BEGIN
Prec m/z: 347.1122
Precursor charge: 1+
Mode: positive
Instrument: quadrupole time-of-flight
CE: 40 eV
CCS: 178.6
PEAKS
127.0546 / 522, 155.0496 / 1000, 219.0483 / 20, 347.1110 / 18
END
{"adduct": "[M+H]+", "formula": "C17H13F3N4O", "precursor_ion": "C17H14F3N4O+", "smiles": "c1cccc2ccc(C(=O)N3CCn4c(nnc4C(F)(F)F)C3)cc12"}
